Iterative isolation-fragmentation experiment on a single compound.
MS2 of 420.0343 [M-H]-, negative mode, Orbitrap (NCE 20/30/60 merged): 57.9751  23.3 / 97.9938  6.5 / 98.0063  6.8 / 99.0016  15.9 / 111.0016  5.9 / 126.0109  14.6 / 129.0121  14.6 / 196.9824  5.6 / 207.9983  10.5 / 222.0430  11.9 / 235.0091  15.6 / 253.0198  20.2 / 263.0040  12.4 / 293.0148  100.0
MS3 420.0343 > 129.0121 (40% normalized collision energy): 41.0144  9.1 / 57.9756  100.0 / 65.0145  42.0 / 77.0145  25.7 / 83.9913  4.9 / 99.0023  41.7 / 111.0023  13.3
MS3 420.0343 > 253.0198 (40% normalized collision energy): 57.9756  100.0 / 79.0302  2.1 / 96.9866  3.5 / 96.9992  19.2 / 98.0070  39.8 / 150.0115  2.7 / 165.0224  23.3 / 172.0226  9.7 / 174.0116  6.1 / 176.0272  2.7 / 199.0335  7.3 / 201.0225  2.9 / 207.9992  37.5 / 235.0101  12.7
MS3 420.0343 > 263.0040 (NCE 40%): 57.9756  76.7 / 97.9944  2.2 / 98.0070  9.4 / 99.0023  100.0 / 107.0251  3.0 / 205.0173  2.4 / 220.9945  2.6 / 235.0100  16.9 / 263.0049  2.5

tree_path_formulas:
C19H16Cl2N3O2S- -(C15H11Cl2NO)-> C4H5N2OS-
1. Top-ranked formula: C19H17Cl2N3O2S
2. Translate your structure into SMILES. O=C(CSc1ncc(CO)n1Cc1ccc(Cl)cc1)Nc1cccc(Cl)c1
